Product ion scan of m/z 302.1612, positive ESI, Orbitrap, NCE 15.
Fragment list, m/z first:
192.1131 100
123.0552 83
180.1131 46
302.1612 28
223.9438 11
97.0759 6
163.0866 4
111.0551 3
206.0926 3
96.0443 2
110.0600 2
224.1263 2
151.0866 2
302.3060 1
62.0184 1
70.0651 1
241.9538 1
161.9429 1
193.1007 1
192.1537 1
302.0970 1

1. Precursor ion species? [M+H]+
2. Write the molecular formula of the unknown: C15H19N5O2
3. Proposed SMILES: Cc1ccc(OC2CCN(C(=O)c3c(C)n[nH]c3C)C2)nn1
